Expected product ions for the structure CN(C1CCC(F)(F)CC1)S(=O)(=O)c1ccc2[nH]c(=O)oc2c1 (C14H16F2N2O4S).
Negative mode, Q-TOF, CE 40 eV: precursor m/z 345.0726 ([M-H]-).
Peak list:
133.0170[100] C7H3NO2-;
149.0120[23];
196.9790[10];
345.0734[9] C14H15F2N2O4S-
